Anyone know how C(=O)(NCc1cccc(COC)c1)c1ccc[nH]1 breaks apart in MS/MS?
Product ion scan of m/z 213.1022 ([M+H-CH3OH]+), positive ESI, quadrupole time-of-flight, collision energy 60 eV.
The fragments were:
#M/Z | Int.
77.0385 | 503
80.0495 | 284
89.0388 | 188
91.0546 | 496
94.0290 | 999
102.0468 | 208
103.0541 | 276
115.0543 | 547
127.0550 | 505
128.0621 | 826
141.0705 | 223
152.0631 | 301
154.0659 | 410
166.0665 | 180
167.0730 | 351
168.0805 | 257
